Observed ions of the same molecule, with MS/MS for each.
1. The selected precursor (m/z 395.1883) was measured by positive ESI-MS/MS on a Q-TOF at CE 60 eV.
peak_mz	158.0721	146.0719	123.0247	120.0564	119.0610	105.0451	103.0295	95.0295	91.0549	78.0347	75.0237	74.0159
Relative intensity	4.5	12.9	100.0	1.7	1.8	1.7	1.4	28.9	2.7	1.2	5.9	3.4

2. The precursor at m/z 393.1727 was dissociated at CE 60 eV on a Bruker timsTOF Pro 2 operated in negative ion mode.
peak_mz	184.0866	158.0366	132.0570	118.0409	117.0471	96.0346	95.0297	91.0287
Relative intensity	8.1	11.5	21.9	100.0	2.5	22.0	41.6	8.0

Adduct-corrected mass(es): 394.1810 from 395.1883 as [M+H]+; 394.1800 from 393.1727 as [M-H]-.
Molecular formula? C22H23FN4O2. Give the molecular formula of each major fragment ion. from the [M-H]- precursor, 184.0866 C11H10N3-; 132.0570 C7H6N3-; 118.0409 C6H4N3-; 95.0297 C6H4F-; 91.0287 C5H3N2-. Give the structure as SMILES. N#Cc1cccnc1NC1CCOC1C1CCN(C(=O)c2ccccc2F)CC1. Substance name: rac-2-{[(2R,3S)-2-[1-(2-fluorobenzoyl)piperidin-4-yl]oxolan-3-yl]amino}pyridine-3-carbonitrile.
